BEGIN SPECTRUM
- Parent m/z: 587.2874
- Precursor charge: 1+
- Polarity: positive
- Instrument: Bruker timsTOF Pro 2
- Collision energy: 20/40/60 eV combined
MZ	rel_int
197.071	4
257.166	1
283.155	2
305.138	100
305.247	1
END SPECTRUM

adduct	[2M+Na]+
formula	C16H18N4O
fragments	305.138 C16H18N4NaO+; 197.071 C12H9N2O+
name	4-methyl-2-phenyl-5-(piperazine-1-carbonyl)pyrimidine
smiles	Cc1nc(-c2ccccc2)ncc1C(=O)N1CCNCC1
